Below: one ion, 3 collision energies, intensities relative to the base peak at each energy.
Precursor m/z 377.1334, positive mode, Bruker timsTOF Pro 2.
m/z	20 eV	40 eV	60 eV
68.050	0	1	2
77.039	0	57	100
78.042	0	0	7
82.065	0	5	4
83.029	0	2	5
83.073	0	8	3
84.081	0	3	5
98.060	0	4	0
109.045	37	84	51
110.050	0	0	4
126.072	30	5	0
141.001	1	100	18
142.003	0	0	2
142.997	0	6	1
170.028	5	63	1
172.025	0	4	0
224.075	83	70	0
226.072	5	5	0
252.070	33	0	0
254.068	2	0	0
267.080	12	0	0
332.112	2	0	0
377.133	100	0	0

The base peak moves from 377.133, C19H22FN2O3S+, at the lowest energy to 77.039, C6H5+, at the highest.
Question: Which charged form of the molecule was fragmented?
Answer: [M+H]+
Question: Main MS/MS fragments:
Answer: 267.080 C12H15N2O3S+, 252.070 C12H14NO3S+, 141.001 C6H5O2S+, 126.072 C7H9FN+, 109.045 C7H6F+, 77.039 C6H5+
Question: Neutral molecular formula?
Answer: C19H21FN2O3S
Question: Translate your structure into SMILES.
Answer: O=C(NCc1ccccc1F)C1CCCN(S(=O)(=O)c2ccccc2)C1
